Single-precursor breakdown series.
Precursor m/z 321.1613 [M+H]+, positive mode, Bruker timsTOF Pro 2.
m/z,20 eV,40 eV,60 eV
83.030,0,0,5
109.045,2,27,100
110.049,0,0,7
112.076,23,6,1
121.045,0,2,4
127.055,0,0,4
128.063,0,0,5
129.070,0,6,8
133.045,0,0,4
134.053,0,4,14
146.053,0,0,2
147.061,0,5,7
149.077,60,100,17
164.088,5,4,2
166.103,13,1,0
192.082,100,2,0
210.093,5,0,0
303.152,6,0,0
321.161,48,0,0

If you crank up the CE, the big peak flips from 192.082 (C11H11FNO+) to 109.045 (C7H6F+).
1. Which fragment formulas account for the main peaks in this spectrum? 192.082 C11H11FNO+, 166.103 C10H13FN+, 149.077 C10H10F+, 134.053 C9H7F+, 112.076 C6H10NO+, 109.045 C7H6F+
2. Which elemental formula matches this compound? C17H21FN2O3
3. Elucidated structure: O=C(O)C1CCC(NC(=O)N2CCC(c3ccccc3F)C2)C1
4. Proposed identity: rac-(1R,3S)-3-{[3-(2-fluorophenyl)pyrrolidine-1-carbonyl]amino}cyclopentane-1-carboxylic acid
